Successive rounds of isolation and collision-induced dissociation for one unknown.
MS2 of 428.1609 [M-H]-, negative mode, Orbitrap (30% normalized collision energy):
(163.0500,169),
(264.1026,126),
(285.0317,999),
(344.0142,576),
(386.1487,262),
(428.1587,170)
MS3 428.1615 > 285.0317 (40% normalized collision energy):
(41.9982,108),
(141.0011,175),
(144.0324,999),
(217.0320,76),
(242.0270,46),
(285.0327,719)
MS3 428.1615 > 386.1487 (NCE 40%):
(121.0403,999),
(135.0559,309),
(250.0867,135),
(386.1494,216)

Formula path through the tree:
C25H22N3O4- -(C2H2O)-> C23H20N3O3-
FORMULA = C25H23N3O4
SMILES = c12ccccc1c(C(=O)NN=C(C)c1ccc(C)o1)cc(-c1ccc(OC)cc1OC)n2
